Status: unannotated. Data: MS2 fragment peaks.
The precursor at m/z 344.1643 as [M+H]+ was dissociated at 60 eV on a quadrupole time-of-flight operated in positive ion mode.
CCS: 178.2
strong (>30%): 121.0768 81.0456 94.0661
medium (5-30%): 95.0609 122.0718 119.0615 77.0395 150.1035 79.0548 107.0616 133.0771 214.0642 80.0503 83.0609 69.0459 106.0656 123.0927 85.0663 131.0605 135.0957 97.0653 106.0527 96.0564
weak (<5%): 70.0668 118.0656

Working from [M+H]+: M = 344.1643 - 1.0073 = 343.1570 Da.
Accurate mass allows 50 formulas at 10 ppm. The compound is C15H25N3O4S (+1.3 ppm, 5 rings plus double bonds).
Key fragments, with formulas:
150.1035 C8H12N3+, loss of C7H14O4S
122.0718 C6H8N3+, loss of C9H18O4S
121.0768 C7H9N2+, loss of C8H17NO4S
119.0615 C7H7N2+, loss of C8H19NO4S
95.0609 C5H7N2+, loss of C10H19NO4S
94.0661 C6H8N+, loss of C9H18N2O4S
81.0456 C4H5N2+, loss of C11H21NO4S
79.0548 C6H7+, loss of C9H19N3O4S
77.0395 C6H5+, loss of C9H21N3O4S
Fragmentation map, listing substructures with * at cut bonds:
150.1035 *N1CCCC(c2ccn[nH]2)C1
81.0456 *C(*)c1ccn[nH]1
Pretty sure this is COC(CS(=O)(=O)N1CCCC(c2ccn[nH]2)C1)C1CCOC1 - formula checks out as C15H25N3O4S.
